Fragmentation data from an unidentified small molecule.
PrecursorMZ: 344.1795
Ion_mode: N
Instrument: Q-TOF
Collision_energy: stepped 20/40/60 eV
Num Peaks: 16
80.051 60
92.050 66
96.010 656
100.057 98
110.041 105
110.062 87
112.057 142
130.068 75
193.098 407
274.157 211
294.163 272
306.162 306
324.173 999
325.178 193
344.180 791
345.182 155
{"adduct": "[M-H]-", "neutral_mass": "345.1864", "precursor_ion": "C16H24F2N3O3-", "formula": "C16H25F2N3O3", "groups": "alcohol; urea; piperidine", "smiles": "CCC(CC)c1cc(CNC(=O)N2CCC(F)(F)C(CO)C2)on1"}
